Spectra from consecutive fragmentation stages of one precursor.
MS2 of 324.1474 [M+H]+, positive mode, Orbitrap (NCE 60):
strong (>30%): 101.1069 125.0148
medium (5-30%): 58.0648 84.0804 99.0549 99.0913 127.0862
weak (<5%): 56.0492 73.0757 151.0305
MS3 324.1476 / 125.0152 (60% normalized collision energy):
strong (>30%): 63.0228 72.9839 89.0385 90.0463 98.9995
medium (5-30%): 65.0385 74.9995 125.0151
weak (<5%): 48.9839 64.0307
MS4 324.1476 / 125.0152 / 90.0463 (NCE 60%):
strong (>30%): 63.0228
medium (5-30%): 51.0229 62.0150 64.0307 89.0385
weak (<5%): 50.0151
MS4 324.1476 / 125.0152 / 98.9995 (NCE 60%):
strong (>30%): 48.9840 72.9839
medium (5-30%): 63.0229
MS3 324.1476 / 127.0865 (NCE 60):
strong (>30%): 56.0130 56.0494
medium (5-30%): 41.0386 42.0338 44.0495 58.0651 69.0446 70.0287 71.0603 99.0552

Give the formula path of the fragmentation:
C16H23ClN3O2+, minus C9H17N3O2 gives C7H6Cl+, minus Cl gives C7H6+
C16H23ClN3O2+, minus C9H17N3O2 gives C7H6Cl+, minus C2H2 gives C5H4Cl+
C16H23ClN3O2+, minus C10H12ClNO gives C6H11N2O+
Write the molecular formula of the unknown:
C16H22ClN3O2
What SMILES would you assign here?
CC(Cc1cccc(Cl)c1)C(=O)N1CCCN(C(N)=O)CC1
